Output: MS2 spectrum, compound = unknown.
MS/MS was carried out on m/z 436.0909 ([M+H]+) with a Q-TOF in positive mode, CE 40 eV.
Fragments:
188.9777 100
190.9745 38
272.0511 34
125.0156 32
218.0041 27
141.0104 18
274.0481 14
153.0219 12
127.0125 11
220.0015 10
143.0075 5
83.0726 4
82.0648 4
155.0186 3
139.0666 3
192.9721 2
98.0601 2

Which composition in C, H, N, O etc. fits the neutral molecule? C20H19ClFN3O3S
Groups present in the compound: sulfonamide, benzene ring, piperidine, aryl fluoride, aryl chloride
Give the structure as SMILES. Cc1ccc(S(=O)(=O)N2CCCC(c3nc(-c4ccc(F)cc4)no3)C2)c(Cl)c1
